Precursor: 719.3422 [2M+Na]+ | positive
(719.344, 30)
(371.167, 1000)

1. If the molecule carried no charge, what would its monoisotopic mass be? 348.1762
2. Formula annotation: C18H22F2N4O
3. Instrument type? Bruker timsTOF Pro 2
4. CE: stepped 20/40/60 eV
5. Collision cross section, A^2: 283.4
